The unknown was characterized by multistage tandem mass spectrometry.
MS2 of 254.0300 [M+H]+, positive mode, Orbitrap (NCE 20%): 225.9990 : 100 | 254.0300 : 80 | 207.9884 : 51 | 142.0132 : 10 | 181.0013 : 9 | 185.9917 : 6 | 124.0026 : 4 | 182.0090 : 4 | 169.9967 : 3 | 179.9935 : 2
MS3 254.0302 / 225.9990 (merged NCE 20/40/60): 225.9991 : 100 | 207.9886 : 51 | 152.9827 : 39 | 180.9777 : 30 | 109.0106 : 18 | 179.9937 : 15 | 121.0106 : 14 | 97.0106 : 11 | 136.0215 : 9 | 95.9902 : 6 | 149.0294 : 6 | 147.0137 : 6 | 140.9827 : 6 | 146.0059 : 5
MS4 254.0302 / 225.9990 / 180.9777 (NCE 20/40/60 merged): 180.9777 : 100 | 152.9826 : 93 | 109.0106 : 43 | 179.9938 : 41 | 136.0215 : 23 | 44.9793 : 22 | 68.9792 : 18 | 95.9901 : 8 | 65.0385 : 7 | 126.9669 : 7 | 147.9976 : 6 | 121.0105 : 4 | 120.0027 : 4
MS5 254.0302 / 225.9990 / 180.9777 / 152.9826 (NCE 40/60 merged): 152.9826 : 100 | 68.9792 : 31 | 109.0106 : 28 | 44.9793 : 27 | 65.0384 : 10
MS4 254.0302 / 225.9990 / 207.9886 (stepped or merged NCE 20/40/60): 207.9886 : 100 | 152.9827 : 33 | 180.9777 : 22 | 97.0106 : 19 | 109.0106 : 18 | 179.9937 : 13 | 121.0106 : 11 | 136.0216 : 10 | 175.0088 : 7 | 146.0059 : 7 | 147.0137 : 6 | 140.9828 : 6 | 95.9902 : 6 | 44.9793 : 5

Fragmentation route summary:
C11H12NO2S2+, minus C2H4 gives C9H8NO2S2+, minus CH3NO gives C8H5OS2+, minus CO gives C7H5S2+
C11H12NO2S2+, minus C2H4 gives C9H8NO2S2+, minus H2O gives C9H6NOS2+
Q: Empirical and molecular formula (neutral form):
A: C11H11NO2S2
Q: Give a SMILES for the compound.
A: CCOC(=O)c1c(-c2cccs2)csc1N
